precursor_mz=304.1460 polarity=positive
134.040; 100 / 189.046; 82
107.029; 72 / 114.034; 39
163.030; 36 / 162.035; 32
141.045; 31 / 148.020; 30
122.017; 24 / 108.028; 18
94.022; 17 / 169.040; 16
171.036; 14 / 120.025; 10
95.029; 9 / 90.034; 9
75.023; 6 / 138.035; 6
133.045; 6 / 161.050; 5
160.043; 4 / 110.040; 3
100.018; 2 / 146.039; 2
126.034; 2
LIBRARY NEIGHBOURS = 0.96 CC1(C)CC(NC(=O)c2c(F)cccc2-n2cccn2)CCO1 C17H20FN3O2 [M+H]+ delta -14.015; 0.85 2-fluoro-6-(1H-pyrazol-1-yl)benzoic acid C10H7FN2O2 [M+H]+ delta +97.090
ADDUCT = [M+H]+
NEUTRAL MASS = 303.1383
CANDIDATE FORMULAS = C16H18FN3O2 (+1.4 ppm), C14H23FNO3P (-4.1 ppm), C11H21N5O3S (+7.3 ppm); 28 CHNOPSFCl formulas within 10 ppm
FORMULA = C16H18FN3O2
PRECURSOR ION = C16H19FN3O2+
SMILES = O=C(NCCC1CCOC1)c1c(F)cccc1-n1cccn1
INSTRUMENT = Bruker timsTOF Pro 2
COLLISION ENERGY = 60 eV
CCS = 163.5
